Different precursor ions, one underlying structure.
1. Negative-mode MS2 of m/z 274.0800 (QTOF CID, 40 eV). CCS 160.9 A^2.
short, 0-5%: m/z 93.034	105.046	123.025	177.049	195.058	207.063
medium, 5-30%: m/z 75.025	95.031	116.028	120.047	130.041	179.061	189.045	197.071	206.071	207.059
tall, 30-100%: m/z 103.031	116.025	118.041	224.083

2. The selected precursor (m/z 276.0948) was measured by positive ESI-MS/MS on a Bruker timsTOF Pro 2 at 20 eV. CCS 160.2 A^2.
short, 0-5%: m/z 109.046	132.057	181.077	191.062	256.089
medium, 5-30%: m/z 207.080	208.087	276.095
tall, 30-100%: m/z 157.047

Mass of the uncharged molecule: 275.0873 from 274.0800 as [M-H]-; 275.0875 from 276.0948 as [M+H]+.
- Determine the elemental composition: C14H11F2N3O
- What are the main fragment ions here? from the [M+H]+ precursor, 208.087 C13H10N3+, 157.047 C8H7F2O+
- Translate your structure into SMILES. N#Cc1ccnc(NCc2cccc(OC(F)F)c2)c1
